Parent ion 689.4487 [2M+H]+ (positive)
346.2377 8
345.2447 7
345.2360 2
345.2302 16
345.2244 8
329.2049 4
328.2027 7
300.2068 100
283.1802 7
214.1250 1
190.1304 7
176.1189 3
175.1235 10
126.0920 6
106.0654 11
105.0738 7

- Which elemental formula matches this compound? C19H28N4O2
- MS2 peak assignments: 345.2302 C19H29N4O2+; 328.2027 C19H26N3O2+; 300.2068 C18H26N3O+; 283.1802 C18H23N2O+; 175.1235 C11H15N2+; 126.0920 C7H12NO+; 106.0654 C7H8N+
- What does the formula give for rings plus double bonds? 8
- Predicted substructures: amide; primary amine; tertiary amine; benzene ring; pyrrolidine
- Which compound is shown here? 1-{[3-(3-aminocyclohexaneamido)phenyl]methyl}pyrrolidine-2-carboxamide
- Compound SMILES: NC(=O)C1CCCN1Cc1cccc(NC(=O)C2CCCC(N)C2)c1
- Instrument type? Bruker timsTOF Pro 2
- Energy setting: 60 eV
- Collision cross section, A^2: 257.9
